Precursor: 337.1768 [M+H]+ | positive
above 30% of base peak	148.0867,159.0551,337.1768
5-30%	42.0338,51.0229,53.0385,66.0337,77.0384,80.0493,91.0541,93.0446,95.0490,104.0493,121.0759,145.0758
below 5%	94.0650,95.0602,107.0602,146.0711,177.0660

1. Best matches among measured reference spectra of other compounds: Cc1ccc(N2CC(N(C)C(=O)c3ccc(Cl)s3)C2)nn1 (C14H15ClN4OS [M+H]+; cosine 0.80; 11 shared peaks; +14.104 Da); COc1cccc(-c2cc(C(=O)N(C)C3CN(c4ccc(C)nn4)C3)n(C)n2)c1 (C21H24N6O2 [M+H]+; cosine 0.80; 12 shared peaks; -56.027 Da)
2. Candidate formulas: C18H20N6O (-1.0 ppm), C16H30FO2PS (+2.1 ppm), C12H25ClF4N4 (-2.6 ppm), C20H29ClS (+5.0 ppm); 19 CHNOPSFCl formulas within 5 ppm
3. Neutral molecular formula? C18H20N6O
4. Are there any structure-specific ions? 77.0384 = phenyl
5. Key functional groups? amide; benzene ring; pyrazole
6. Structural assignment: Cc1ccc(N2CC(N(C)C(=O)c3nn(C)c4ccccc34)C2)nn1
7. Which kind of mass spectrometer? Orbitrap ID-X, MSn scans merged into one pseudo-MS2
8. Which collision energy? merged NCE 20/30/40/45/60
